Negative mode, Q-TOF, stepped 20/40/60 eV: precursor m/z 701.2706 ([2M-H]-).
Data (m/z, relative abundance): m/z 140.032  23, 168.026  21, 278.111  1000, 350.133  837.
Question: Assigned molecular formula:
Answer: C17H19F2N3O3
Question: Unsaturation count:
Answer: 9
Question: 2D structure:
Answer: Cc1nn(C)c(C)c1C(=O)N(CCC(=O)O)Cc1ccc(F)c(F)c1
